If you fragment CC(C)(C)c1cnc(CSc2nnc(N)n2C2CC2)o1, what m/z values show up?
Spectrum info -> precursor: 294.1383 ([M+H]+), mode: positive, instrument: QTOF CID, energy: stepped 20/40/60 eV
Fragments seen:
68.050 | 7
79.055 | 11
80.050 | 10 C5H6N+
81.058 | 16 C5H7N+
94.066 | 20 C6H8N+
96.081 | 96 C6H10N+
138.092 | 92 C8H12NO+
294.139 | 100 C13H20N5OS+
